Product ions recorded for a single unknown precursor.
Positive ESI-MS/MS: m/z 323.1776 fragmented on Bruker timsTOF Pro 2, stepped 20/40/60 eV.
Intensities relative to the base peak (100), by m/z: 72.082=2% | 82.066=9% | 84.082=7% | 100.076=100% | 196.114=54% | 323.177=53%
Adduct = [M+H]+
Neutral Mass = 322.1693
Precursor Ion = C17H24FN2O3+
Fragments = 196.114 C11H15FNO+, 100.076 C5H10NO+, 84.082 C5H10N+, 82.066 C5H8N+
Diagnostic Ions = 84.082 = tetrahydropyridinium (piperidine type)
Formula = C17H23FN2O3
Rdbe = 7
Groups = amide; secondary amine; benzene ring; piperidine; morpholine; aryl fluoride
Smiles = C1CN(C(=O)C2NCCOC2C)CCC1Oc1ccc(F)cc1
Name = (2R,3S)-3-[4-(4-fluorophenoxy)piperidine-1-carbonyl]-2-methylmorpholine
